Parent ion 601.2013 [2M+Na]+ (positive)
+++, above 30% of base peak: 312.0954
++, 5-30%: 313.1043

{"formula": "C14H15N3O4", "instrument": "Bruker timsTOF Pro 2", "collision_energy": "20 eV", "ccs": "220.8"}
